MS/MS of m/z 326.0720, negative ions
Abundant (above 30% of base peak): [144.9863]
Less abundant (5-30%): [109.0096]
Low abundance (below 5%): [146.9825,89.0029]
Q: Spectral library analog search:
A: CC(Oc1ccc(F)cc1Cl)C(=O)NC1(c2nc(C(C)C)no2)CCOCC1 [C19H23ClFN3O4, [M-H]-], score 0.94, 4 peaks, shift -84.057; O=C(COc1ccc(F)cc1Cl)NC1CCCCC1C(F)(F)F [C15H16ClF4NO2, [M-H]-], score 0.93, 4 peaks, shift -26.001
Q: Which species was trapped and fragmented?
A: [M-H]-
Q: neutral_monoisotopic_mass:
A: 327.0786
Q: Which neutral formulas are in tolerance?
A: C14H15ClFN3O3 (+2.1 ppm), C10H17NO11 (-2.7 ppm), C8H16F3NO9 (+4.8 ppm), C11H13N5O7 (-6.8 ppm); 70 CHNOPSFCl formulas within 10 ppm
Q: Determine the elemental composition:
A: C14H15ClFN3O3
Q: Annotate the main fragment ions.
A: 144.9863 C6H3ClFO-; 109.0096 C6H2FO-
Q: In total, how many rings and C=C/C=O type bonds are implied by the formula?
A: 8
Q: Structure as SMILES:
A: Cc1noc(C(C)NC(=O)C(C)Oc2ccc(F)cc2Cl)n1
Q: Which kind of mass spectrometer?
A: Bruker timsTOF Pro 2
Q: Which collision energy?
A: 40 eV
Q: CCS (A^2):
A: 174.0
